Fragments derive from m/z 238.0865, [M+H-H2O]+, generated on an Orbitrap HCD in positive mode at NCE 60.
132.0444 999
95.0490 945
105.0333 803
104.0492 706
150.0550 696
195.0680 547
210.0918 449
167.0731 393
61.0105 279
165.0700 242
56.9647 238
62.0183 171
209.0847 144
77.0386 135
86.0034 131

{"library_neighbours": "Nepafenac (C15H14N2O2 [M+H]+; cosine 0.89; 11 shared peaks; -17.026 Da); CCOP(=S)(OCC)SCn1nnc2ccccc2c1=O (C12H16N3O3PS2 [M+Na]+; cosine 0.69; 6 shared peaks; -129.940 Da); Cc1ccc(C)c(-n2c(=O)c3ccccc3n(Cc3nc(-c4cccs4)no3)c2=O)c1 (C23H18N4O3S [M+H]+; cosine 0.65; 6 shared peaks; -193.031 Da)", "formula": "C15H13NO3", "diagnostic_ions": "105.0333 = benzoyl, 77.0386 = phenyl", "class": "Benzophenones", "smiles": "Nc1c(CC(=O)O)cccc1C(=O)c1ccccc1", "name": "Amfenac"}
